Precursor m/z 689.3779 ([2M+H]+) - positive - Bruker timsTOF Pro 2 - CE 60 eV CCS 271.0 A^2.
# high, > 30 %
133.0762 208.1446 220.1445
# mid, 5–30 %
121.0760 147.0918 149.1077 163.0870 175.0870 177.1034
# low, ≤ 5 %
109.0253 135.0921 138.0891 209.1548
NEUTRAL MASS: 344.1848
FORMULA: C18H24N4O3
SMILES: CCN1C(=O)CCC(CNC(=O)c2occc2C)C1c1cnn(C)c1
